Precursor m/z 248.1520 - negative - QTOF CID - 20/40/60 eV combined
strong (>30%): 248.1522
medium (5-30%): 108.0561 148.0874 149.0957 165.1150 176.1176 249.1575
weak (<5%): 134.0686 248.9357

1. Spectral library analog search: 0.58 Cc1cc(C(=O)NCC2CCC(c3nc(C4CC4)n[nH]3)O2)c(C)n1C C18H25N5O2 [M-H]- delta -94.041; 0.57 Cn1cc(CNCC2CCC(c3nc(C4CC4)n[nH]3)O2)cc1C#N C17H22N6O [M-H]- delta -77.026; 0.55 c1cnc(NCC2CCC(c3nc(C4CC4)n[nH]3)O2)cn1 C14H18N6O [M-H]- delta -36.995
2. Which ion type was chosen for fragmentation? [M-H]-
3. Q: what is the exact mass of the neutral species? 249.1590
4. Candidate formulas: C12H19N5O (+1.3 ppm), C12H27NS2 (+3.1 ppm), C9H20FN5O2 (-3.3 ppm), C10H24N3O2P (-5.4 ppm), C11H23NO5 (+6.6 ppm); 6 CHNOPSFCl formulas within 10 ppm
5. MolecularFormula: C12H19N5O
6. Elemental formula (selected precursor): C12H18N5O-
7. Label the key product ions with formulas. 176.1176 C10H14N3-, 165.1150 C8H13N4-, 148.0874 C8H10N3-, 108.0561 C5H6N3-
8. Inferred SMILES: Cc1nc(C2CCCN(C3CCNC3=O)C2)n[nH]1
